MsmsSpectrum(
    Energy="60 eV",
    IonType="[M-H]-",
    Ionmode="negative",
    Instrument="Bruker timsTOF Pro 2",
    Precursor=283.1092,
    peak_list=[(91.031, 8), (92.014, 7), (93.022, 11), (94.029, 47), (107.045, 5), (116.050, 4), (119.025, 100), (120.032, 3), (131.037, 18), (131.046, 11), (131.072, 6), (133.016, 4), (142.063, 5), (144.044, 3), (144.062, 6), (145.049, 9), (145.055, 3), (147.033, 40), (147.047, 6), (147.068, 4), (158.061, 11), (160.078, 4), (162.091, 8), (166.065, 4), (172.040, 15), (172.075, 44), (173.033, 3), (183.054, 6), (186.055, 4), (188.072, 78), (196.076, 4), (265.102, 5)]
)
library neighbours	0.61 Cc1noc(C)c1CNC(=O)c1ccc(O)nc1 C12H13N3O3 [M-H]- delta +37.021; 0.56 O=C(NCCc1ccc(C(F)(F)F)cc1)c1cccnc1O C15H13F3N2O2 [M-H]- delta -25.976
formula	C16H16N2O3
precursor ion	C16H15N2O3-
fragments	188.072 C11H10NO2-; 119.025 C6H3N2O-; 94.029 C5H4NO-
groups	amide; benzene ring; pyridine
smiles	CC1(C)Cc2cccc(NC(=O)c3cc[nH]c(=O)c3)c2O1
